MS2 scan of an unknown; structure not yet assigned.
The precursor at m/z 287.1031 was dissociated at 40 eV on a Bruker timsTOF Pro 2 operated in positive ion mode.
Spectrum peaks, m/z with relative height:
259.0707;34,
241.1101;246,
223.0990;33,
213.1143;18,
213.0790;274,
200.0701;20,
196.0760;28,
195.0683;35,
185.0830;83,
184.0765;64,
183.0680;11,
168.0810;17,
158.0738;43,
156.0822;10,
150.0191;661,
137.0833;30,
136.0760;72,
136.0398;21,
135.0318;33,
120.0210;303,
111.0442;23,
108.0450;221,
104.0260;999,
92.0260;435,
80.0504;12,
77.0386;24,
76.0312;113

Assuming [M+H]+, what neutral mass results? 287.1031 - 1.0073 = 286.0958 Da.
40 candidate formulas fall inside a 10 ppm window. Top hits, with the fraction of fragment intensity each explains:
C15H14N2O4 +1.6 ppm, 100%
C9H15N6O3P +5.2 ppm, 100%
C8H11FN8O3 +7.0 ppm, 100%
Rather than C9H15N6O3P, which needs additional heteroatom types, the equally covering C15H14N2O4 is selected (+1.6 ppm, RDBE 10).
Assigned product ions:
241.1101 C15H15NO2+, loss of a nitro radical (NO2)
213.0790 C13H11NO2+, loss of C2H4NO2
150.0191 C7H4NO3+, loss of C8H11NO
136.0760 C8H10NO+, loss of C7H5NO3
120.0210 C7H4O2+, loss of C8H11N2O2
108.0450 C6H6NO+, loss of C9H9NO3
104.0260 C7H4O+, loss of C8H11N2O3
92.0260 C6H4O+, loss of C9H11N2O3
76.0312 C6H4+, loss of C9H11N2O4
Fragment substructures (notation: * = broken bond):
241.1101 *c1ccc(C(=O)Nc2ccc(OCC)cc2)cc1
213.0790 *Oc1ccc(NC(=O)c2ccc(*)cc2)cc1
150.0191 *C(=O)c1ccc([N+](=O)[O-])cc1
136.0760 *Nc1ccc(OCC)cc1
Identification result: N-(4-ethoxyphenyl)-4-nitrobenzamide (C15H14N2O4) with SMILES CCOc1ccc(NC(=O)c2ccc([N+](=O)[O-])cc2)cc1.
